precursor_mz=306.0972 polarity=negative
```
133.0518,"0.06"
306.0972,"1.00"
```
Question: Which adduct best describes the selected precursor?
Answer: [M-H]-
Question: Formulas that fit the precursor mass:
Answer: C14H12F3N5 (0.0 ppm), C8H20ClF2N5OS (-0.1 ppm), C11H21F4NS2 (-2.2 ppm), C11H13F4N5O (-3.7 ppm), C19H17NOS (+4.5 ppm); 17 CHNOPSFCl formulas within 5 ppm
Question: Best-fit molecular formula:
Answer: C14H12F3N5
Question: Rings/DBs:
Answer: 10
Question: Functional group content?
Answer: benzene ring; pyrimidine; trifluoromethyl
Question: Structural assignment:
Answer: Cc1cc(NCc2ccc(C(F)(F)F)cc2)n2ncnc2n1
Question: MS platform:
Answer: Orbitrap ID-X
Question: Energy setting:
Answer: NCE 20%
